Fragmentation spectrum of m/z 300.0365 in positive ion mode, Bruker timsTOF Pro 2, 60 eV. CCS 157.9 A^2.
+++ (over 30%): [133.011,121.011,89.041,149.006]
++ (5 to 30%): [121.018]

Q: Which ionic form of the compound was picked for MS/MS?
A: [M+H]+
Q: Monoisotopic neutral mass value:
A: 299.0286
Q: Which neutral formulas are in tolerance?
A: C12H5N5O5 (+0.5 ppm), C10H13ClF2NO3P (+0.9 ppm), C12H13NO4S2 (+2.1 ppm), C14H12Cl2FNO (+4.1 ppm), C8H6F5N5S (+9.4 ppm); 54 CHNOPSFCl formulas within 10 ppm
Q: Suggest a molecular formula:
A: C12H13NO4S2
Q: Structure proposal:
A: CC(C(=O)O)N(C)S(=O)(=O)c1csc2ccccc12
